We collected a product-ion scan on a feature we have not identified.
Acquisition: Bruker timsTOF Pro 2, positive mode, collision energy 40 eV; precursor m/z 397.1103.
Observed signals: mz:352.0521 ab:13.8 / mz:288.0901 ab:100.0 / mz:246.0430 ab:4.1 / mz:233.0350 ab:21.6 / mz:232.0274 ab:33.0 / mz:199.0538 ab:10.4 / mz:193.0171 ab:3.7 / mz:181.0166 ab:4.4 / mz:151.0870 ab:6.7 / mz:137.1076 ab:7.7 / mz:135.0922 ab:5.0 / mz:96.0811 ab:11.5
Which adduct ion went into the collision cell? [M+H]+
Give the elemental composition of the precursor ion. C17H22ClN4O3S+
Assign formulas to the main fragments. 352.0521 C15H15ClN3O3S+; 199.0538 C8H11N2O2S+; 137.1076 C8H13N2+
m/z 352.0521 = C15H15ClN3O3S+
Best-fit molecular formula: C17H21ClN4O3S
Q: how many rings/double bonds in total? 9
Anyone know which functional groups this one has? amide, aniline nitrogen, sulfonamide, benzene ring, imidazole, aryl chloride
Enter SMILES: CC1CCCc2nc(S(=O)(=O)Nc3cc(Cl)ccc3C(=O)N(C)C)cn21
